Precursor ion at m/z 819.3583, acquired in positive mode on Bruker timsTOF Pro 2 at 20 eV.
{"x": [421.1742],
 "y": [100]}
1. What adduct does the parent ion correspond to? [2M+Na]+
2. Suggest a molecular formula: C22H26N2O5
3. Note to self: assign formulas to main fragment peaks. 421.1742 C22H26N2NaO5+
